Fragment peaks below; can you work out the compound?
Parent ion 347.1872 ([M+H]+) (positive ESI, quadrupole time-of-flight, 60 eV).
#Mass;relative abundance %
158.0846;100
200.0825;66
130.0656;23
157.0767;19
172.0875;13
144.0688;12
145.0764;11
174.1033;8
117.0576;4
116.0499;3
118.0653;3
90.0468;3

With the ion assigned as [M+H]+, the free molecule has mass 347.1872 - 1.0073 = 346.1799.
Even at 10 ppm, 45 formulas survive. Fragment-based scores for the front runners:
C21H22N4O +1.6 ppm, 100%
C18H23FN4O2 -1.7 ppm, 100%
C18H26N4OS -8.1 ppm, 100%
Tied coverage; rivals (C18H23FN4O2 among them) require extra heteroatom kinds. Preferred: C21H22N4O, +1.6 ppm, RDBE 13.
Can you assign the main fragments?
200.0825 C11H10N3O+, loss of C10H13N
172.0875 C10H10N3+, loss of C11H13NO
158.0846 C10H10N2+, loss of C11H13N2O
157.0767 C10H9N2+, loss of C11H14N2O
145.0764 C9H9N2+, loss of C12H14N2O
144.0688 C9H8N2+, loss of C12H15N2O
130.0656 C9H8N+, loss of C12H15N3O
Substructures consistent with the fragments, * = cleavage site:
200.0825 *C(=O)NCc1ccc(-n2ccnc2)cc1
172.0875 *NCc1ccc(-n2ccnc2)cc1
158.0846 *Cc1ccc(-n2ccnc2)cc1
157.0767 *Cc1ccc(-n2ccnc2)cc1
Identity: 3-[(2,3-dihydro-1H-inden-1-yl)methyl]-1-{[4-(1H-imidazol-1-yl)phenyl]methyl}urea, C21H22N4O, structure O=C(NCc1ccc(-n2ccnc2)cc1)NCC1CCc2ccccc21.
